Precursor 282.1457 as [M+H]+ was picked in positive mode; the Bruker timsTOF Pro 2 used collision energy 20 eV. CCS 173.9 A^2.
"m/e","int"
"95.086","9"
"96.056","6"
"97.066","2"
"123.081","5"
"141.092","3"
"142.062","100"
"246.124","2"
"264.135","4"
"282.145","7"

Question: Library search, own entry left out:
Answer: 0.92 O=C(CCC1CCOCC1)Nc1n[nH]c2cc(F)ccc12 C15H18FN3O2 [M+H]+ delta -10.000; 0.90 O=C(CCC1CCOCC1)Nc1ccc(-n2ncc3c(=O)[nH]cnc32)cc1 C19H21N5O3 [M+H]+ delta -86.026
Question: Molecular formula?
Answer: C13H19N3O4
Question: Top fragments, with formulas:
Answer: 264.135 C13H18N3O3+; 142.062 C5H8N3O2+; 123.081 C8H11O+; 96.056 C4H6N3+; 95.086 C7H11+
Question: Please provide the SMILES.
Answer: O=C(O)Cn1ccc(NC(=O)CCC2CCOCC2)n1
Question: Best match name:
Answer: 2-{3-[3-(oxan-4-yl)propanamido]-1H-pyrazol-1-yl}acetic acid
